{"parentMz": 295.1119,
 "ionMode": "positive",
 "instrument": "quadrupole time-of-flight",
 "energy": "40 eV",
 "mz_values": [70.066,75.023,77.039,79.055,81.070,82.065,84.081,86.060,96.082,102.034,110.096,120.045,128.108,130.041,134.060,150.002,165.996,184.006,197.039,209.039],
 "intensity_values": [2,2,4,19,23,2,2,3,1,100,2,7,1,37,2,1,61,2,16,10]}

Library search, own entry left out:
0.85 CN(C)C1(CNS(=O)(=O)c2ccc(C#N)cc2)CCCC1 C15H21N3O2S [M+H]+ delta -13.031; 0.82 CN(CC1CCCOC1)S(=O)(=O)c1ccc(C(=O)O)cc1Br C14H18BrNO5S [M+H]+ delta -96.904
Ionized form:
[M+H]+
Which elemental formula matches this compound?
C14H18N2O3S
Calculated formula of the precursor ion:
C14H19N2O3S+
Structural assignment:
c1ccc(C#N)c(S(=O)(=O)N(C)CC2CCCCO2)c1
Name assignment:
2-cyano-N-methyl-N-[(oxan-2-yl)methyl]benzene-1-sulfonamide
